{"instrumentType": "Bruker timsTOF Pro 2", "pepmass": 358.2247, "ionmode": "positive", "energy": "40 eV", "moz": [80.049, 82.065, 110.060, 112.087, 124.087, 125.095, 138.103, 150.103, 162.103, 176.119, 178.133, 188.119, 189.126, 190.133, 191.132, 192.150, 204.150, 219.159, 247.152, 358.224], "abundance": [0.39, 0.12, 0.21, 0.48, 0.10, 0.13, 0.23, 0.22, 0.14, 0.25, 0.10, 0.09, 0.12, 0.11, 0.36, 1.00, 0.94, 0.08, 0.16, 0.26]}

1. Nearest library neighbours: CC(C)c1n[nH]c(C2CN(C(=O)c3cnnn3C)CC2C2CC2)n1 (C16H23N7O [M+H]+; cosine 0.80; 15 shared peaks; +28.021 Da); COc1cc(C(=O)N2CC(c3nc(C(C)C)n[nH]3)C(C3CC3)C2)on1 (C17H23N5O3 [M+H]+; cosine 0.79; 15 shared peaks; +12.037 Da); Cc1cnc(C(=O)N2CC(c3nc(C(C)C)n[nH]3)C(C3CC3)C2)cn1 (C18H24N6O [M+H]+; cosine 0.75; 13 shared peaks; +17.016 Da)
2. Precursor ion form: [M+H]+
3. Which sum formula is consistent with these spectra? C19H27N5O2
4. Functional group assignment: amide; nitrile; pyrrolidine
5. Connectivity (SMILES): CC(C)c1n[nH]c(C2CN(C(=O)C3(C#N)CCOCC3)CC2C2CC2)n1
